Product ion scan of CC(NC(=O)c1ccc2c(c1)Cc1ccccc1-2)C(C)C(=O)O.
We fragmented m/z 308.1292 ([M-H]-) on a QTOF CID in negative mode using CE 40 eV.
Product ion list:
| m/z | intensità | assegnazione |
| :--- | :--- | :--- |
| 208.0764 | 999 | C14H10NO- |
| 165.0703 | 587 | C13H9- |
| 234.0932 | 204 | C16H12NO- |
| 164.0629 | 60 | C13H8- |
| 73.0302 | 41 | C3H5O2- |
| 208.1072 | 24 |  |
